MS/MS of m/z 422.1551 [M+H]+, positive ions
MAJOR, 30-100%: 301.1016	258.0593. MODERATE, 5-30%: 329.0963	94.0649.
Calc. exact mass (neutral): 421.1472. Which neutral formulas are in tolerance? C12H26ClF2N7O3S (+0.9 ppm), C20H24FN3O4S (+1.6 ppm), C12H28FN5O6S2 (+3.1 ppm); 84 CHNOPSFCl formulas within 5 ppm. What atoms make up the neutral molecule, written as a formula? C20H24FN3O4S. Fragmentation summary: 329.0963 C14H18FN2O4S+, 301.1016 C13H18FN2O3S+, 258.0593 C11H13FNO3S+. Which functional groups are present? amide; sulfonamide; benzene ring; aryl fluoride. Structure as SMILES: CCN(CC)S(=O)(=O)c1cc(C(=O)NC(C)C(=O)Nc2ccccc2)ccc1F. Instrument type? Orbitrap ID-X. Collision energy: NCE 20.
